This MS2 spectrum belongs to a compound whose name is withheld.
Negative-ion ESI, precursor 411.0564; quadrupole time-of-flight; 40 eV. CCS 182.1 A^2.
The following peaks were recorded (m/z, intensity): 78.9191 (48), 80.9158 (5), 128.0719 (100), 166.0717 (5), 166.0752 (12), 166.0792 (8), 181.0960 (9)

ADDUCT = [M-H]-
NEUTRAL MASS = 412.0634
PRECURSOR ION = C17H20BrN2O5-
DIAGNOSTIC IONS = 78.9191 = bromide
FORMULA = C17H21BrN2O5
RDBE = 8
GROUPS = carboxylic acid, amide, methoxy, benzene ring, piperidine, aryl bromide
SMILES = COc1ccc(Br)c(C(=O)N(C)CC(=O)N2CCCC(C(=O)O)C2)c1
